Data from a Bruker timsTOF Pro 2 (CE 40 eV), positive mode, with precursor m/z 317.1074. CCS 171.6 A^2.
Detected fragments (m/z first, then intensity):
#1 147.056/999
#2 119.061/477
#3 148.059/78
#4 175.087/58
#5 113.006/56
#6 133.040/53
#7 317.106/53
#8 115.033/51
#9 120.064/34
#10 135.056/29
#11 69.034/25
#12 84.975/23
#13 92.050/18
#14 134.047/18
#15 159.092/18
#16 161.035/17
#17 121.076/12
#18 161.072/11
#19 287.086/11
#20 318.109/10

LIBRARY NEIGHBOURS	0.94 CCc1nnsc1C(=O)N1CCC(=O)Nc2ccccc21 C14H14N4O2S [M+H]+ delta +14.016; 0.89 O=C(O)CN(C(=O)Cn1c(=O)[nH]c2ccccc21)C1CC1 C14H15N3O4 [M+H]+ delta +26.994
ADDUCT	[M+H]+
FORMULA	C15H16N4O2S
PRECURSOR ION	C15H17N4O2S+
FRAGMENTS	175.087 C10H11N2O+, 147.056 C8H7N2O+, 133.040 C7H5N2O+, 119.061 C7H7N2+, 115.033 C4H7N2S+
SMILES	CCc1nnsc1C(=O)N1CC(C)C(=O)Nc2ccccc21
